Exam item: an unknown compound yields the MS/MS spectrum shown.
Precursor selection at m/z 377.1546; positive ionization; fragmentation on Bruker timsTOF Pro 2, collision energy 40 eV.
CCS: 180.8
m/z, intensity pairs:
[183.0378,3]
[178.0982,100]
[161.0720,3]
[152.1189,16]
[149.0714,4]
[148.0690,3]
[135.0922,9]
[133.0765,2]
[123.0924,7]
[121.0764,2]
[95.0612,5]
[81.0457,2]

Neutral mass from [M+H]+: 377.1546 - 1.0073 = 376.1473 Da.
At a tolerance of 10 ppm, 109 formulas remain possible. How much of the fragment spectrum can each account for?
C14H19F3N6O3 +0.7 ppm, 100%
C15H23F2N4O3P -0.7 ppm, 100%
C19H22ClFN4O +1.9 ppm, 100%
C12H24N8O2S2 +2.6 ppm, 100%
No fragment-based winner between C19H22ClFN4O and C14H19F3N6O3; C19H22ClFN4O is assigned (+1.9 ppm, RDBE 10).
Identify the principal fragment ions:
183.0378 C10H9ClF+, loss of C9H14N4O
178.0982 C9H12N3O+, loss of C10H11ClFN
149.0714 C8H9N2O+, loss of C11H14ClFN2
148.0690 C10H9F+, loss of C9H14ClN4O
135.0922 C8H11N2+, loss of C11H12ClFN2O
Give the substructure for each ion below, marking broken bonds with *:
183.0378 *CC1(c2ccc(F)cc2Cl)CC1
178.0982 *C(=O)N1CCCC(c2ncc[nH]2)C1
148.0690 *CC1(c2ccc(F)cc2*)CC1
135.0922 *CCCC(C*)c1ncc[nH]1
Structure: O=C(NCC1(c2ccc(F)cc2Cl)CC1)N1CCCC(c2ncc[nH]2)C1 (C19H22ClFN4O).
Mirror-image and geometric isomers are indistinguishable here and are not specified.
